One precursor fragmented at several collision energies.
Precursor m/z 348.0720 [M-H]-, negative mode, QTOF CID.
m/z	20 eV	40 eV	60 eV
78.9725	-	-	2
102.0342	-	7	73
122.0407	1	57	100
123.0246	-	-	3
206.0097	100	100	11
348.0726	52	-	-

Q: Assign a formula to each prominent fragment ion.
102.0342 C7H4N-
Proposed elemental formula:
C14H17F2NO5S
What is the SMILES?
S(=O)(=O)(NCC1(C(=O)O)CCOCC1)c1ccc(C(F)F)cc1
